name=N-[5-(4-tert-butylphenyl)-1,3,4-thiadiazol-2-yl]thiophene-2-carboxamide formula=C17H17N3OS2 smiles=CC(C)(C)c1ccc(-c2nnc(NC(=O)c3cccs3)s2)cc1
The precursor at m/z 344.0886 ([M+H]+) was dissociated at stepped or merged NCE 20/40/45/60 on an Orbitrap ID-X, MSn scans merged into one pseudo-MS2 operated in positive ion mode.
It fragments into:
110.9898 999 C5H3OS+
344.0883 878 C17H18N3OS2+
160.1120 149
82.9950 135 C4H3S+
130.0650 119
145.0886 75
95.0490 24
260.0852 22 C13H14N3OS+
103.0541 21
57.0697 20 C4H9+
